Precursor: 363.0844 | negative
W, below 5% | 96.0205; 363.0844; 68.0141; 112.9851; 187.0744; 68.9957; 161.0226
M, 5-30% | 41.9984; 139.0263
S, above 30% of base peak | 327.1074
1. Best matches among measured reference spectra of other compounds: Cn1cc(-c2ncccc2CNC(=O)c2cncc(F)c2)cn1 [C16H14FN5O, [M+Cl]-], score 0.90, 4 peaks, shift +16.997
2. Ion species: [M+Cl]-
3. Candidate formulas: C14H15F3N4O2 (+0.9 ppm), C10H25N4O2PS2 (-2.0 ppm), C11H22ClFN4O2S (+4.3 ppm); 31 CHNOPSFCl formulas within 5 ppm
4. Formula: C14H15F3N4O2
5. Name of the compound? 2-methyl-N-[(5-oxo-4,5-dihydro-1H-1,2,4-triazol-3-yl)methyl]-2-[3-(trifluoromethyl)phenyl]propanamide
6. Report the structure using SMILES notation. CC(C)(C(=O)NCc1n[nH]c(=O)[nH]1)c1cccc(C(F)(F)F)c1
7. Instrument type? Orbitrap ID-X
8. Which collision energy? stepped or merged NCE 15/20/60
